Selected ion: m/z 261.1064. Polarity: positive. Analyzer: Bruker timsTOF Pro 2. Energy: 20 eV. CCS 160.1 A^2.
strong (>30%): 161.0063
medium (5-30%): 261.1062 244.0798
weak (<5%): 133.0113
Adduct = [M+H]+
Formula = C14H16N2OS
Name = 1-(1-benzothiophene-5-carbonyl)piperidin-4-amine
Smiles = NC1CCN(C(=O)c2ccc3sccc3c2)CC1
